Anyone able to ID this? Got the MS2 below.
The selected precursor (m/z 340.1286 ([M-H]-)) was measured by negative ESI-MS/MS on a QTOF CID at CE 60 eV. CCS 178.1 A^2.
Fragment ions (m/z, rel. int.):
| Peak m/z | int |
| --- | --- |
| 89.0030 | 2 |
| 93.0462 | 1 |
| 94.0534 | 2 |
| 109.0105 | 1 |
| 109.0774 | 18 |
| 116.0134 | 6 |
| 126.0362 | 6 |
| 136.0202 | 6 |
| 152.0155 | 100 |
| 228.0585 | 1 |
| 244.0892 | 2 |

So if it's [M-H]-, the molecule itself is 340.1286 + 1.0073 = 341.1359 Da.
Taking C16H18F3N3O2 from the 56 candidates at 10 ppm (+2.2 ppm error, RDBE 8).
Observed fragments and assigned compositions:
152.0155 C7H3FNO2-, loss of C9H14F2N2
136.0202 C7H3FNO-, loss of C9H14F2N2O
126.0362 C6H5FNO-, loss of C10H12F2N2O
116.0134 C7H2NO-, loss of C9H15F3N2O
109.0774 C6H9N2-, loss of C10H8F3NO2
Bond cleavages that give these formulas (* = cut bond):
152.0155 *Oc1cc(F)ccc1NC(*)=O
136.0202 *C(=O)Nc1ccc(F)cc1*
126.0362 *Nc1ccc(F)cc1O*
109.0774 *c1cc(C(C)C)nn1*
Record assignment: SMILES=CCn1nc(C(C)C)cc1C(=O)Nc1ccc(F)cc1OC(F)F; formula=C16H18F3N3O2
